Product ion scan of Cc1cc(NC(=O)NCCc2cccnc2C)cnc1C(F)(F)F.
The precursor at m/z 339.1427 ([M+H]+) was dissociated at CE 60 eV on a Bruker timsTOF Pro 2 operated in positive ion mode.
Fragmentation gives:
strong (>30%): 183.037 [C8H5F2N2O+] 157.058 120.081 [C8H10N+] 107.073
medium (5-30%): 163.087 [C9H11N2O+] 133.040 [C7H5N2O+] 118.066 106.066 [C7H8N+] 92.050 77.039 [C6H5+]
weak (<5%): 270.043 80.050 [C5H6N+]
Ion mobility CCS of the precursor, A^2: 179.3
